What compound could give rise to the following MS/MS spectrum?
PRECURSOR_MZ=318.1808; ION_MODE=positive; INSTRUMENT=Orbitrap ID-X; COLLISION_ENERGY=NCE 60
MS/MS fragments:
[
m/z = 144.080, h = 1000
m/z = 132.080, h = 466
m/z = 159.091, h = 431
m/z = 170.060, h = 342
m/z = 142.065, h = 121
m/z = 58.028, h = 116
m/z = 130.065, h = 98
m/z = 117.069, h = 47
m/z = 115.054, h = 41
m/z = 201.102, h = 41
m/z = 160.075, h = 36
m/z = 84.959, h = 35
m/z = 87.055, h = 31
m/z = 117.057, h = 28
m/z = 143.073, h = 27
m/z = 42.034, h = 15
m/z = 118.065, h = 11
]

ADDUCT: [M+H]+
FORMULA: C17H23N3O3
GROUPS: amide; carbamate; benzene ring; indole
SMILES: CNC(=O)C(Cc1c[nH]c2ccccc12)NC(=O)OC(C)(C)C
